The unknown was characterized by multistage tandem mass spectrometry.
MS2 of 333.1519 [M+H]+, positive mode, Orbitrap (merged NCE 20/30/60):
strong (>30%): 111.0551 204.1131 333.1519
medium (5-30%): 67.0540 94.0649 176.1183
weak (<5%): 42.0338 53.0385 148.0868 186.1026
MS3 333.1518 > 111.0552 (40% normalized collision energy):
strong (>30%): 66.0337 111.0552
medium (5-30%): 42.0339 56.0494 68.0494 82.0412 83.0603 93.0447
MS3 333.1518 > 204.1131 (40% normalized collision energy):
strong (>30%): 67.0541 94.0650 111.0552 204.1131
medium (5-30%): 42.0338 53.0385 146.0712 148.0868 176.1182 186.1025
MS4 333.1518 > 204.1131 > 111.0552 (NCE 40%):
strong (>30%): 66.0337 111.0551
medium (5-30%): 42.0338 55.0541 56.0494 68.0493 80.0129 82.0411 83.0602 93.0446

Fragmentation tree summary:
C17H19F2N4O+ -(C6H5F2N)-> C11H14N3O+
Which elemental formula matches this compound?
C17H18F2N4O
Structure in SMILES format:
Cc1ccc(N2CCCC(C(=O)Nc3ccc(F)cc3F)C2)nn1
What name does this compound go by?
N-(2,4-difluorophenyl)-1-(6-methylpyridazin-3-yl)piperidine-3-carboxamide
